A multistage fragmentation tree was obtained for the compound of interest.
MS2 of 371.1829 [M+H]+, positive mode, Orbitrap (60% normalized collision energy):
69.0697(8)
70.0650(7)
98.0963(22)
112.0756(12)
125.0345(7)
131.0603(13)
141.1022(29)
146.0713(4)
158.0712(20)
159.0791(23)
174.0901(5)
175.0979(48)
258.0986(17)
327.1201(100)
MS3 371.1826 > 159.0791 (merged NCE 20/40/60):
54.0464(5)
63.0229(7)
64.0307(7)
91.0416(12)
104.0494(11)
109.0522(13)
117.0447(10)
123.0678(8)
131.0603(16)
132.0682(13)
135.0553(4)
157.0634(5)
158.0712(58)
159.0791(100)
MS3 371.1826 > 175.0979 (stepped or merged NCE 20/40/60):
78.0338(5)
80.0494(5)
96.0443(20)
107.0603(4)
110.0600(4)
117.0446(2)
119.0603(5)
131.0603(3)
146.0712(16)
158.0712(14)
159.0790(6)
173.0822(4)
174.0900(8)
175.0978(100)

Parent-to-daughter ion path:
C18H23N6O3+ -(C9H14N3O3)-> C9H9N3+
C18H23N6O3+ -(C9H12N2O3)-> C9H11N4+
Molecular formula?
C18H22N6O3
Structure, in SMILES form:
C(NC(=O)CN1C(=O)NC(CC)(CC)C1=O)c1ccnc(-n2ccnc2)c1
